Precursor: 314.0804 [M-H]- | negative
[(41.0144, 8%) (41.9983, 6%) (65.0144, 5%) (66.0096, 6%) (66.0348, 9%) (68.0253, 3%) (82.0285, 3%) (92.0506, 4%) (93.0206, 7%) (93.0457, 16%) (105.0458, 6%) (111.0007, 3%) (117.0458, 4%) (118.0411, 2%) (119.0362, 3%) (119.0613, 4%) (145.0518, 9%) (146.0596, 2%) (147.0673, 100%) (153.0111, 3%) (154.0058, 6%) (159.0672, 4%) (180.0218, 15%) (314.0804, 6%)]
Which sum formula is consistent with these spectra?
C15H14ClN5O
Fragment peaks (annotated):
180.0218 C9H7ClNO-, 154.0058 C7H5ClNO-, 147.0673 C7H7N4-, 145.0518 C7H5N4-, 66.0348 C4H4N-
Key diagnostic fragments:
41.9983 = cyanate
Elucidated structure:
c1c(Cl)cccc1C(=O)NCCCc1cnc2ncnn2c1
Instrument:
Orbitrap ID-X, MSn scans merged into one pseudo-MS2
Collision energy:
merged NCE 20/30/40/60
